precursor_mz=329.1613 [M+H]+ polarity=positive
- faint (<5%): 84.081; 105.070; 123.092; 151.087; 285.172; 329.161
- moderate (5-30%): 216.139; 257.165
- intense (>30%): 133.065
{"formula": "C17H20N4O3", "fragments": "216.139 C14H18NO+; 133.065 C9H9O+", "rdbe": "10", "smiles": "Cc1ccc(C(=O)N2CCCC(n3cc(C(=O)O)nn3)C2)cc1C", "instrument": "Bruker timsTOF Pro 2", "collision_energy": "20 eV", "ccs": "181.6"}
